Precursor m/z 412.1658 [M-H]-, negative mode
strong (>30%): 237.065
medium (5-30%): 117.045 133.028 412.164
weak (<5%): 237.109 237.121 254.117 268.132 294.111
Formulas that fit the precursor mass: C20H23F4N3O2 (+1.1 ppm), C25H23N3O3 (-2.1 ppm), C18H28F4NO3P (-2.9 ppm), C15H32N3O6PS (-4.5 ppm), C22H24FN3O4 (-4.9 ppm); 60 CHNOPSFCl formulas within 5 ppm. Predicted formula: C25H23N3O3. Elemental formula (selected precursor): C25H22N3O3-. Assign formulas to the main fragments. 237.065 C14H9N2O2-; 133.028 C8H5O2-; 117.045 C7H5N2-. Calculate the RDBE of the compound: 16. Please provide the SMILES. CCc1cccc(C)c1NC(=O)COc1ccccc1C(=O)Nc1ccc(C#N)cc1. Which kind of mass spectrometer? Orbitrap ID-X. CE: NCE 20.
